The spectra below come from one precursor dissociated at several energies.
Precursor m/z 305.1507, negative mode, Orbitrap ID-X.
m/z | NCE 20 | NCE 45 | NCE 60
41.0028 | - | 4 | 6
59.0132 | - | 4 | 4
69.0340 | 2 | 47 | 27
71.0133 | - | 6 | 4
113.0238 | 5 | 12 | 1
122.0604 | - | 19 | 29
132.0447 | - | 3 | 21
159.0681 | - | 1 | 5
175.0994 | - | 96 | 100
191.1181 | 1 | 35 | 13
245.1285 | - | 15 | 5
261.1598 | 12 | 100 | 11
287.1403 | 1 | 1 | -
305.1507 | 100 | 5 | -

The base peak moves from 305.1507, C16H21N2O4-, at the lowest energy to 175.0994, C11H13NO-, at the highest.
Which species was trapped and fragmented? [M-H]-. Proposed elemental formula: C16H22N2O4. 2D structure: O=C(O)CCCC(=O)Nc1ccc(CN2CCOCC2)cc1.
